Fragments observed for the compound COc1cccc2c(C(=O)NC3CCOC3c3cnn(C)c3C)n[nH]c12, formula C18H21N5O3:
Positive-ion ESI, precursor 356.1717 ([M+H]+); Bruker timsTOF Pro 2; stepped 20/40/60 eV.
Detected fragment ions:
m/z 175.051, 100 / 260.104, 52 / 338.161, 20 / 164.119, 17 / 160.027, 14 / 182.129, 13 / 242.094, 13 / 356.172, 12 / 165.103, 8 / 109.077, 8 / 120.045, 5 / 92.050, 5 / 137.071, 4 / 230.094, 4 / 104.027, 4 / 119.061, 4.
Collision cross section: 190.8
